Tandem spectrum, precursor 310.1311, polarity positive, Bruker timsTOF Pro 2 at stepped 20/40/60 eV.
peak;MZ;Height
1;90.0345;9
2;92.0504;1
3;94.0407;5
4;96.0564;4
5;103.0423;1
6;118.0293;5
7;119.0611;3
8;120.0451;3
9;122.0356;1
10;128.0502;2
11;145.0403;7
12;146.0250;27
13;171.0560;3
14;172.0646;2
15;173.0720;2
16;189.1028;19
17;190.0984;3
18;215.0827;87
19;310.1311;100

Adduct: [M+H]+
Neutral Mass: 309.1226
Formula: C16H15N5O2
Precursor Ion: C16H16N5O2+
Groups: amide, benzene ring
Smiles: Cc1nc(-c2ccc(NC(=O)c3nccnc3N)cc2)oc1C
